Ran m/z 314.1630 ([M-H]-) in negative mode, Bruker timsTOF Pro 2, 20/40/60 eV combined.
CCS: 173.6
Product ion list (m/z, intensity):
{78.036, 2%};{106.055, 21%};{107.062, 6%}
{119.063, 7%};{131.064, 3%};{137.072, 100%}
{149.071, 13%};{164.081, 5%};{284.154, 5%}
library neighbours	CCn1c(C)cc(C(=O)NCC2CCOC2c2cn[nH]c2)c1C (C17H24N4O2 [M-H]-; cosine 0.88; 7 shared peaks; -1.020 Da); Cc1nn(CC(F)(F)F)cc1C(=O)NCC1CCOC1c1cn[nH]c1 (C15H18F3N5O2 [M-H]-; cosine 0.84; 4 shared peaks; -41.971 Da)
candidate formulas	C16H21N5O2 (+2.4 ppm), C11H21F4N5O (+6.5 ppm), C9H26FN7S2 (+8.8 ppm); 24 CHNOPSFCl formulas within 10 ppm
formula	C16H21N5O2
fragments	137.072 C7H9N2O-, 119.063 C7H7N2-, 106.055 C6H6N2-
rdbe	9
smiles	CN(C)c1ccncc1C(=O)NCC1CCOC1c1cn[nH]c1
name	4-(dimethylamino)-N-{[(2S,3R)-2-(1H-pyrazol-4-yl)oxolan-3-yl]methyl}pyridine-3-carboxamide
